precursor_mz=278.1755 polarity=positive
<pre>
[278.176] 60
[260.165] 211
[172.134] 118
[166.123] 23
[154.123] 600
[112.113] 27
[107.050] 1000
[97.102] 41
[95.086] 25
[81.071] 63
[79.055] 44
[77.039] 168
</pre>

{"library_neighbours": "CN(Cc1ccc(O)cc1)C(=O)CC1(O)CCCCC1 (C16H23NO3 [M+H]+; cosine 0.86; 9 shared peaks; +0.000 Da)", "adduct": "[M+H]+", "formula": "C16H23NO3", "diagnostic_ions": "107.050 = hydroxybenzyl; 77.039 = phenyl", "rdbe": "6", "smiles": "CN(Cc1ccc(O)cc1)C(=O)CC1CCCCC1O", "instrument": "Bruker timsTOF Pro 2", "collision_energy": "stepped 20/40/60 eV", "ccs": "168.9"}
